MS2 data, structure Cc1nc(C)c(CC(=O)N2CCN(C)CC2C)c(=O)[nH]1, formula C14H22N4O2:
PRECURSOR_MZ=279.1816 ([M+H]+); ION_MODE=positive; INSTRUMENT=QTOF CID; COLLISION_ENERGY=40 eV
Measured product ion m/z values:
# 0-5%
165.0660 [C8H9N2O2+]
# 5-30%
115.1239 [C6H15N2+]	96.0454 [C5H6NO+]
# 30-100%
137.0719 [C7H9N2O+]
CCS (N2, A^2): 230.1
